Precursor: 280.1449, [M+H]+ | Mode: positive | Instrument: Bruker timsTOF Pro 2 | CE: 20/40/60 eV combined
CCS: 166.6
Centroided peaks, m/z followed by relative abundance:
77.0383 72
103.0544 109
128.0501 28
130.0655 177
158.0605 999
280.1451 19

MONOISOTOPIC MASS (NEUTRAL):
279.1372
Precursor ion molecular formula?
C17H18N3O+
Write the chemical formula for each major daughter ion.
158.0605 C10H8NO+, 130.0655 C9H8N+, 77.0383 C6H5+
Fragment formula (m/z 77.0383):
C6H5+
What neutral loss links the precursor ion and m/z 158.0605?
C7H10N2
Can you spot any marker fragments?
130.0655 = indolylmethyl (quinolinium); 77.0383 = phenyl
Give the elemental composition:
C17H17N3O
RDBE:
11
Groups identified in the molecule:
amide, benzene ring, pyridine, indole
Q: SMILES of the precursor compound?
C(C)(NC(=O)c1cn(C)c2ccccc12)c1ccccn1
